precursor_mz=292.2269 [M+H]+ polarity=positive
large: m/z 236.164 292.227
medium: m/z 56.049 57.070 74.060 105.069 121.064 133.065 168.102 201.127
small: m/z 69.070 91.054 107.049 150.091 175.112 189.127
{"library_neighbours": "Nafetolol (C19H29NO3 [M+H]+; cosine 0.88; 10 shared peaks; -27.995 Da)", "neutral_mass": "291.2198", "formula": "C18H29NO2", "class": "Benzenoids / Phenol ethers", "smiles": "CC(C)(C)NCC(O)COc1ccccc1C1CCCC1", "name": "penbutolol", "instrument": "Orbitrap ID-X", "collision_energy": "NCE 20/30/60 merged"}
